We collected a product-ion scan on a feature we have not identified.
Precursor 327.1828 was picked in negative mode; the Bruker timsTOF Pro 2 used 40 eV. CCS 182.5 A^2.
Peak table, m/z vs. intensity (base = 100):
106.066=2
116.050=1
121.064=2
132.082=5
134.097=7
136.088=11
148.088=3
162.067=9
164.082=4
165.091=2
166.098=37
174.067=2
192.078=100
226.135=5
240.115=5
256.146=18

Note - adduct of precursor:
[M-H]-
Neutral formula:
C18H24N4O2
What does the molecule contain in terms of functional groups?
amide; benzene ring
In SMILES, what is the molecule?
[nH]1c(CC(=O)N(CC)c2ccccc2C)nnc1C1CCOCC1
